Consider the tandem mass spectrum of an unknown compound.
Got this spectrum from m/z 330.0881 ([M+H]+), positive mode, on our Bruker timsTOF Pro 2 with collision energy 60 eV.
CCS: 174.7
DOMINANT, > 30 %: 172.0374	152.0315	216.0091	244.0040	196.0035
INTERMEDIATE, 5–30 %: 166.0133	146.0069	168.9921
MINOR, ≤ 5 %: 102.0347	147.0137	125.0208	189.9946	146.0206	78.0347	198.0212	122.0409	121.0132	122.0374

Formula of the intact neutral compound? C14H14F3N3OS. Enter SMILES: O=C(c1sc2nc(C(F)(F)F)ccc2c1C)N1CCC(N)C1.
